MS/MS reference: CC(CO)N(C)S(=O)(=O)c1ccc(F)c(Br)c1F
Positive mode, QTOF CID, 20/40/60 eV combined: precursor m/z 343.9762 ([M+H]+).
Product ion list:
strong, > 30 %: 112.0123 190.9310 254.8928 285.9359
medium, 5–30 %: 178.9298 206.9256 218.9370 325.9647
Ion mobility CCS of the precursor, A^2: 155.2
